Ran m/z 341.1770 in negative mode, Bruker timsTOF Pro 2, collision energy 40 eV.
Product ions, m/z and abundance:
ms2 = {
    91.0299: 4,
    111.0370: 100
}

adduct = [M-H]-
candidate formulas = C19H31FS2 (-2.5 ppm), C19H23FN4O (-3.8 ppm), C13H30N2O6S (+5.3 ppm), C16H24F2N4O2 (-7.2 ppm), C17H28FN2O2P (-8.7 ppm); 43 CHNOPSFCl formulas within 10 ppm
formula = C19H23FN4O
fragments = 111.0370 C5H4FN2-, 91.0299 C5H3N2-
groups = tertiary amine, urea, benzene ring, pyridine, pyrrolidine, aryl fluoride
smiles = O=C(NCC1CCN(CCc2ccccc2)C1)Nc1ccncc1F
